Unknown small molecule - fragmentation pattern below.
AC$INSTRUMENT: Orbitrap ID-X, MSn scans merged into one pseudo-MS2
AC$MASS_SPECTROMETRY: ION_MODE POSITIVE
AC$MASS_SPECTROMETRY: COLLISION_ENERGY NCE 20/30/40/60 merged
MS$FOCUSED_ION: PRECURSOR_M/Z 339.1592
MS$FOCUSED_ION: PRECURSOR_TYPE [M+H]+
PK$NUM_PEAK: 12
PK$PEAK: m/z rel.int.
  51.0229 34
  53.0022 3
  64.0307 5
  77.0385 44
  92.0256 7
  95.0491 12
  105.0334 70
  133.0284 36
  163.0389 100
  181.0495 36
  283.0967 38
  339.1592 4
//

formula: C21H22O4
smiles: COc1ccc(C(=O)C=Cc2ccc(O)cc2)c(O)c1CC=C(C)C
name: 4-Hydroxyderricin
